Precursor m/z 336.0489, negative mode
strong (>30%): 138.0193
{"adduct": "[M+Cl]-", "formula": "C12H15NO8", "fragments": "138.0193 C6H4NO3-", "groups": "alcohol, nitro, glycoside, benzene ring", "smiles": "O=[N+]([O-])c1ccccc1OC1OC(CO)C(O)C(O)C1O", "instrument": "Orbitrap ID-X", "collision_energy": "NCE 20"}
